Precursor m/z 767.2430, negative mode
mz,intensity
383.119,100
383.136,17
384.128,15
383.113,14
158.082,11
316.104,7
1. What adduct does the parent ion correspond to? [2M-H]-
2. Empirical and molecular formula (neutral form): C19H20N4O3S
3. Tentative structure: O=S(=O)(NC1CCOC1c1cccnc1)c1cnn(Cc2ccccc2)c1
4. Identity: 1-benzyl-N-[(2R,3S)-2-(pyridin-3-yl)oxolan-3-yl]-1H-pyrazole-4-sulfonamide
5. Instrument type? Bruker timsTOF Pro 2
6. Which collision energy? 40 eV
7. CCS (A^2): 260.1
